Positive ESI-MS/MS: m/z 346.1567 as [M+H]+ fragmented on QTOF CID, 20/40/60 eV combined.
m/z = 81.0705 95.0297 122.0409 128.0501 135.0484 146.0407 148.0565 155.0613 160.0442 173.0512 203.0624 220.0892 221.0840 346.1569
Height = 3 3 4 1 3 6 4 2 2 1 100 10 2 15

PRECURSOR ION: C18H21FN3O3+
FRAGMENTS: 220.0892 C11H11FN3O+; 203.0624 C11H8FN2O+; 146.0407 C9H5FN+; 95.0297 C6H4F+
FORMULA: C18H20FN3O3
RDBE: 10
SMILES: Cc1cn(-c2ccc(F)cc2)nc1C(=O)NC1CCC(C(=O)O)CC1
